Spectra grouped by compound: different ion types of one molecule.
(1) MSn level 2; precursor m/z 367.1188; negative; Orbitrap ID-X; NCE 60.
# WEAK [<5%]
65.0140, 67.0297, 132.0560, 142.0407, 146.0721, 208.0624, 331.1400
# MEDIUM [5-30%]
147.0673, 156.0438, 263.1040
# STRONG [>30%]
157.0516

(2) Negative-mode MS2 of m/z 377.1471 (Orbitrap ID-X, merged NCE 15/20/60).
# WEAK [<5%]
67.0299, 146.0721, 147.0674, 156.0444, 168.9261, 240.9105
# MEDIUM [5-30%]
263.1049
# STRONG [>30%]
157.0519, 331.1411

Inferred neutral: 332.1494 from 367.1188 as [M+Cl]-; 332.1489 from 377.1471 as [M+HCOO]-
- Molecular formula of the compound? C17H16N8
- Exercise: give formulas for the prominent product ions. from the [M+Cl]- precursor, 208.0624 C11H6N5-; 157.0516 C8H5N4-; 156.0438 C8H4N4-; 67.0297 C3H3N2-; 65.0140 C3HN2-
- Please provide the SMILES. c1cc(Nc2cc(C3CC3)[nH]n2)nc(Nc2ccc3nc[nH]c3c2)n1
